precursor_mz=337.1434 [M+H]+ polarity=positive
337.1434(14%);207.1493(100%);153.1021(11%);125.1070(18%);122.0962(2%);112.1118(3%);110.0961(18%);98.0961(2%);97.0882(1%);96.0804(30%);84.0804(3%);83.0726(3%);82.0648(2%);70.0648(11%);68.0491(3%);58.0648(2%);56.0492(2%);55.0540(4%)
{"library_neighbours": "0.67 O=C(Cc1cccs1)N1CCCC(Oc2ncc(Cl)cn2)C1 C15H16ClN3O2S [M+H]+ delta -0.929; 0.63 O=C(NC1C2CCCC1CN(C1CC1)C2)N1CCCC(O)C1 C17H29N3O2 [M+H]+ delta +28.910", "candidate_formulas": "C14H20N6O2S (-2.1 ppm), C16H21ClN4O2 (+2.4 ppm), C16H20F4O3 (+3.8 ppm), C9H23F2N4O5P (-3.8 ppm); 33 CHNOPSFCl formulas within 5 ppm", "formula": "C16H21ClN4O2", "smiles": "O=C1C(N2CCC(Oc3ncc(Cl)cn3)CC2)CCN1C1CC1", "instrument": "Orbitrap ID-X", "collision_energy": "NCE 15/20/30/60 merged"}
